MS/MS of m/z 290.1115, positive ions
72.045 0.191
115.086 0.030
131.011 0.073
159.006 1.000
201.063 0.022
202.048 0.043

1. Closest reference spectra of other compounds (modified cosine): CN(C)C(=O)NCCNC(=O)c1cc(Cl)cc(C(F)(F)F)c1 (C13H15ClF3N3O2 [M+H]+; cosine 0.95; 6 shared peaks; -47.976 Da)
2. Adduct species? [M+H]+
3. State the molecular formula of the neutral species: C12H14F3N3O2
4. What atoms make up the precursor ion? C12H15F3N3O2+
5. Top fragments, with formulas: 202.048 C9H7F3NO+; 159.006 C7H2F3O+; 131.011 C6H2F3+; 115.086 C5H11N2O+; 72.045 C3H6NO+
6. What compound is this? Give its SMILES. CN(C)C(=O)NCCNC(=O)c1cc(F)c(F)cc1F
7. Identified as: N-{2-[(dimethylcarbamoyl)amino]ethyl}-2,4,5-trifluorobenzamide
8. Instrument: Bruker timsTOF Pro 2
9. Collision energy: 40 eV
10. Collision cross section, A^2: 161.0
